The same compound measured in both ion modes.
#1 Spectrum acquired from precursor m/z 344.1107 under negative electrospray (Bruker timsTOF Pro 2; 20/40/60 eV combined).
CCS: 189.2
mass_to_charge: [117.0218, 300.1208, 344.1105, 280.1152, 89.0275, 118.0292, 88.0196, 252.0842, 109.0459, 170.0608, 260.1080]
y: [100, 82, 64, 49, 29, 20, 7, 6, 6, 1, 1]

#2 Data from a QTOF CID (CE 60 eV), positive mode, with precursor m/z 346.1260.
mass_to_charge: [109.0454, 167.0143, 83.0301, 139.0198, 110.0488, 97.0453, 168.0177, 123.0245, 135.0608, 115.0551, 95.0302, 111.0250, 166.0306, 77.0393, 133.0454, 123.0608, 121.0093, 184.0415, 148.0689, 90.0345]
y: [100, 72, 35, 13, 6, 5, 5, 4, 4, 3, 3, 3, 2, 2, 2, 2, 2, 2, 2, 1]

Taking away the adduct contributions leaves 345.1180 from 344.1107 as [M-H]-, 345.1187 from 346.1260 as [M+H]+.
Q: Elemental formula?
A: C19H17F2NO3
Q: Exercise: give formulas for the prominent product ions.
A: from the [M+H]+ precursor, 167.0143 C8H4FO3+; 135.0608 C9H8F+; 123.0245 C7H4FO+; 97.0453 C6H6F+
Q: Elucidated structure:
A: O=C(O)c1ccc(C(=O)NC2(Cc3cccc(F)c3)CCC2)c(F)c1
